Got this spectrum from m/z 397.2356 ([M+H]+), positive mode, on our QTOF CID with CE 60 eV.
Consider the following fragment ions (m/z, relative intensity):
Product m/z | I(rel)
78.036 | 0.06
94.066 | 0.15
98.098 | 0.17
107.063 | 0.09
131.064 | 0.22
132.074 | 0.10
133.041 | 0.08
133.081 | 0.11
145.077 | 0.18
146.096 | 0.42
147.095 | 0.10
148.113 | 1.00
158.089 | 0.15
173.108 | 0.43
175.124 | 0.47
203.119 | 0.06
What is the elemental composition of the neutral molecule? C21H28N6O2
Identify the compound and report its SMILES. CC1CCCN(c2cc(C(=O)N3CCCC(c4cc(C(N)=O)[nH]n4)C3)ccn2)C1
Putative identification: 3-{1-[2-(3-methylpiperidin-1-yl)pyridine-4-carbonyl]piperidin-3-yl}-1H-pyrazole-5-carboxamide
